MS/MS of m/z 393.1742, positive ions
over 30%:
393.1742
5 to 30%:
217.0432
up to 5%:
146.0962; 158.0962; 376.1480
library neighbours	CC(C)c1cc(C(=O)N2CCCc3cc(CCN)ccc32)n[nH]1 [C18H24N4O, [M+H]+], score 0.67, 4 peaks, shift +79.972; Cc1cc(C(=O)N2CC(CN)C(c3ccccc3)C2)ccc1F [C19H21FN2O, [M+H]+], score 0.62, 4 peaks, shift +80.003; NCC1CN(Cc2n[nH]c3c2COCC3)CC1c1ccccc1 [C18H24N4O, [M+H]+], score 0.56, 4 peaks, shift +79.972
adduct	[M+H]+
neutral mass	392.1671
formula	C22H24N4OS
groups	amide; primary amine; tertiary amine; benzene ring; pyrrolidine; thiazole
smiles	NCC1CN(Cc2csc(-c3ccc(C(N)=O)cc3)n2)CC1c1ccccc1
instrument	Orbitrap ID-X
collision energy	NCE 20
